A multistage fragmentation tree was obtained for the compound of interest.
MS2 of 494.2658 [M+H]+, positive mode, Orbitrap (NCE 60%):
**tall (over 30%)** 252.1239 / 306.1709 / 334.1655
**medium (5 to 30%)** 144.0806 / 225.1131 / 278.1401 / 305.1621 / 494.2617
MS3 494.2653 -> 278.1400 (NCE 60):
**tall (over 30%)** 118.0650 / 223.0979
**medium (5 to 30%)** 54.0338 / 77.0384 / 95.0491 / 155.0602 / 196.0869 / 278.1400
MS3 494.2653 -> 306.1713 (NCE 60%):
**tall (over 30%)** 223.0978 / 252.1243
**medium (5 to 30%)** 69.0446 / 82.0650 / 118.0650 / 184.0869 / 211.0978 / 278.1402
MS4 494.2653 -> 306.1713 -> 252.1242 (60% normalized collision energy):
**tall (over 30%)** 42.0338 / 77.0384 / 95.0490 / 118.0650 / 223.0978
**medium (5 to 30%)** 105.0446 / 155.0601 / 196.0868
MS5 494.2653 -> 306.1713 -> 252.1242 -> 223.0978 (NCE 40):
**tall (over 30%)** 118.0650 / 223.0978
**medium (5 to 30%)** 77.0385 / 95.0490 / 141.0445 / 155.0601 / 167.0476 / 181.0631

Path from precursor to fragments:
C29H32N7O+ -(C13H16N2O)-> C16H16N5+
C29H32N7O+ -(C11H12N2O)-> C18H20N5+ -(C4H6)-> C14H14N5+ -(CH3N)-> C13H11N4+
FORMULA	C29H31N7O
SMILES	n1nc(C)c2c(C)n(-c3ccccc3)nc2c1N1CCC(C(=O)NCCc2c[nH]c3ccccc23)CC1
NAME	1-{3,4-DIMETHYL-2-PHENYL-2H-PYRAZOLO[3,4-D]PYRIDAZIN-7-YL}-N-[2-(1H-INDOL-3-YL)ETHYL]PIPERIDINE-4-CARBOXAMIDE
